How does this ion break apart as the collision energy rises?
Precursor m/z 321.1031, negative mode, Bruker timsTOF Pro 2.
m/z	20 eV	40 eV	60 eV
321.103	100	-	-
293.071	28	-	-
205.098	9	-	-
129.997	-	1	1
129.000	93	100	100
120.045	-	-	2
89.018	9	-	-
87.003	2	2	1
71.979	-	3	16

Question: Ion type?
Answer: [M-H]-
Question: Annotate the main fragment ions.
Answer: 293.071 C12H13N4O3S-
Question: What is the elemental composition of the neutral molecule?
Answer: C14H18N4O3S
Question: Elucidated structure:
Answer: CCOc1cccc(CNC(=O)CSc2n[nH]c(=O)n2C)c1
